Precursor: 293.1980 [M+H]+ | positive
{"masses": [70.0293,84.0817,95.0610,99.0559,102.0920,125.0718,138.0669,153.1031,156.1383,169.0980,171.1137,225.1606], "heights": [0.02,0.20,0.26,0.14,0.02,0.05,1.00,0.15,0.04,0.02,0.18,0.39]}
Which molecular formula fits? C15H24N4O2
Major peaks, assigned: 225.1606 C12H21N2O2+, 138.0669 C6H8N3O+, 95.0610 C5H7N2+
Are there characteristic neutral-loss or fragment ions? 84.0817 = tetrahydropyridinium (piperidine type)
Which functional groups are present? urea; piperidine; pyrazole
SMILES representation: O=C(NCCn1cccn1)N1CCC(OCC2CC2)CC1
Instrument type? Bruker timsTOF Pro 2
Which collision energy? 40 eV
CCS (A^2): 176.1
